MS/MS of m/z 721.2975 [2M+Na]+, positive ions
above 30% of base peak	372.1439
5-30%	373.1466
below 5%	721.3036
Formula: C19H19N5O2
Fragments: 372.1439 C19H19N5NaO2+
Instrument: Bruker timsTOF Pro 2
Collision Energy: 20 eV
Ccs: 253.2
